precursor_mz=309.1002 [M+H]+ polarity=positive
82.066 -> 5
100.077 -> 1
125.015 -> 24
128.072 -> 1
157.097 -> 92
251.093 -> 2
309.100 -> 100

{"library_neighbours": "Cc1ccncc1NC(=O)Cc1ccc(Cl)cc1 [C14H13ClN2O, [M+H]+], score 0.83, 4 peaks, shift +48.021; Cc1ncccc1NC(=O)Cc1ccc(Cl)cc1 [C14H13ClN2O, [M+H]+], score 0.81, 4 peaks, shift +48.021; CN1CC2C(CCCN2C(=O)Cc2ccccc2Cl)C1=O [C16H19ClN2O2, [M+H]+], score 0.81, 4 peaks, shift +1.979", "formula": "C15H17ClN2O3", "precursor_ion": "C15H18ClN2O3+", "fragments": "157.097 C7H13N2O2+, 125.015 C7H6Cl+, 82.066 C5H8N+", "name": "6-[2-(2-chlorophenyl)acetyl]-octahydro-2H-pyrido[4,3-b][1,4]oxazin-3-one", "smiles": "O=C1COC2CCN(C(=O)Cc3ccccc3Cl)CC2N1", "instrument": "Bruker timsTOF Pro 2", "collision_energy": "20 eV", "ccs": "169.0"}
